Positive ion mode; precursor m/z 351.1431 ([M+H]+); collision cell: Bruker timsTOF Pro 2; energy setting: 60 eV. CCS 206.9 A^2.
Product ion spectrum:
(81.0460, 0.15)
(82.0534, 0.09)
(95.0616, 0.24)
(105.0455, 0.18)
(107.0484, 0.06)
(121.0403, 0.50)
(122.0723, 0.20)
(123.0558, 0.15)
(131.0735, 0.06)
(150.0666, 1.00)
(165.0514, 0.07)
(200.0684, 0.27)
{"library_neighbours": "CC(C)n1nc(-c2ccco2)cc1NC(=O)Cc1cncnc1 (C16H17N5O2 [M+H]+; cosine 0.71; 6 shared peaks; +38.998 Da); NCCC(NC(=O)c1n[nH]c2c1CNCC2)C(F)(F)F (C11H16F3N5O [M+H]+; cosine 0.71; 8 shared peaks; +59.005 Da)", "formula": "C17H17F3N4O", "rdbe": "10", "smiles": "c12ccc(C(F)(F)F)cc1CCN(C(=O)c1[nH]nc3c1CNCC3)C2", "name": "2-{2H,4H,5H,6H,7H-pyrazolo[4,3-c]pyridine-3-carbonyl}-6-(trifluoromethyl)-1,2,3,4-tetrahydroisoquinoline"}
